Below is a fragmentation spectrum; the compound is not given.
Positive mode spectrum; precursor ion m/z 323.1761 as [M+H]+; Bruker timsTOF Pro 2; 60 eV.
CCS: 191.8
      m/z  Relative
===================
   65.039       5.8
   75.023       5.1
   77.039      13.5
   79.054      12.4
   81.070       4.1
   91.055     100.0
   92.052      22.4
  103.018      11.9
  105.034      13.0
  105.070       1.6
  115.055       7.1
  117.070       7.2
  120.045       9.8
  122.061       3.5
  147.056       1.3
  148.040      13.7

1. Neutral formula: C20H22N2O2
2. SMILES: NC(=O)c1cccc(C(=O)NC2CCC(c3ccccc3)CC2)c1
